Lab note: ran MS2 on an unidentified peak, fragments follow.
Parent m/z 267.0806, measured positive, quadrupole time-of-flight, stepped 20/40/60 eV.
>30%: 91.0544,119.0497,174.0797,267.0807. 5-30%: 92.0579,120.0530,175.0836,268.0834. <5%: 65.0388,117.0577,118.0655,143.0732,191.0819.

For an [M+H]+ ion, the uncharged species has mass 267.0806 - 1.0073 = 266.0733 Da.
Taking C12H14N2O3S from the 33 candidates at 10 ppm (+3.0 ppm error, RDBE 7).
Diagnostic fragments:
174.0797 C10H10N2O+, loss of C2H5O2S
91.0544 C7H7+, loss of C5H8N2O3S
Annotation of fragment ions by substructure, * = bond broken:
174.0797 *Cc1noc(-c2cccc(C)c2)n1
91.0544 *c1cccc(C)c1
Final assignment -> 3-[(ethanesulfonyl)methyl]-5-(3-methylphenyl)-1,2,4-oxadiazole, C12H14N2O3S, CCS(=O)(=O)Cc1noc(-c2cccc(C)c2)n1
